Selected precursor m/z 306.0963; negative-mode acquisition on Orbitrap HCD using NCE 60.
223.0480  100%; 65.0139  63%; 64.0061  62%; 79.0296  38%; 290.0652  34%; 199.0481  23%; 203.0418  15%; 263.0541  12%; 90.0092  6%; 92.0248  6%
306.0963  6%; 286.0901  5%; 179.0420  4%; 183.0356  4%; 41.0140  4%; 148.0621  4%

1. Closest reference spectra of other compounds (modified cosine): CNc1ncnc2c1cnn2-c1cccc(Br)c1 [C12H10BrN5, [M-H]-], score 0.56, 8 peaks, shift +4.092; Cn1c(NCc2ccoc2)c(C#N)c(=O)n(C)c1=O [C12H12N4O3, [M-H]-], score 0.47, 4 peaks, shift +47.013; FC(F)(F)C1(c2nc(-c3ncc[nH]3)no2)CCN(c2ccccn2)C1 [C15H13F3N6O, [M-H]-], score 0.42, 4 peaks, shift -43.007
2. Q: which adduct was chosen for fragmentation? [M-H]-
3. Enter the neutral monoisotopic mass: 307.1045
4. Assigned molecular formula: C14H12F3N5
5. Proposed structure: Cn1ncc2c(Nc3cccc(CC(F)(F)F)c3)ncnc21
